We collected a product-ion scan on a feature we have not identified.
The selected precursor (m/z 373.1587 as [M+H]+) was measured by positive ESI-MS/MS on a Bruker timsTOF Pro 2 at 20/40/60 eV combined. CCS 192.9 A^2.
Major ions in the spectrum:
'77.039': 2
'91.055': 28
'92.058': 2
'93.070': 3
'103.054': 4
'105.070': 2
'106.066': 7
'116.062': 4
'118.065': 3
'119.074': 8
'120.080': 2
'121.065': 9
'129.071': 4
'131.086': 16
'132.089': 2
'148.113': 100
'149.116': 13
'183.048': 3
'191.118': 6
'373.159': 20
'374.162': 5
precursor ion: C20H25N2O3S+
fragments: 148.113 C10H14N+, 131.086 C10H11+, 91.055 C7H7+
formula: C20H24N2O3S
groups: sulfone, urea, benzene ring
smiles: CC(NC(=O)NCC1(c2ccccc2)CC1)c1ccc(S(C)(=O)=O)cc1
